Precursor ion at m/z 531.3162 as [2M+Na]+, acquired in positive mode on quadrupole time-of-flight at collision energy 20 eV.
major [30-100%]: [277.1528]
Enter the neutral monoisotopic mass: 254.1630
Top-ranked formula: C13H22N2O3
Number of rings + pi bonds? 4
